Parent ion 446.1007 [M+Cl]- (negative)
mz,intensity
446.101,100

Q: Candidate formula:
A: C17H24F3NO5S
Q: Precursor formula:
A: C17H24ClF3NO5S-
Q: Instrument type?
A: Orbitrap ID-X
Q: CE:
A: stepped or merged NCE 15/20/60
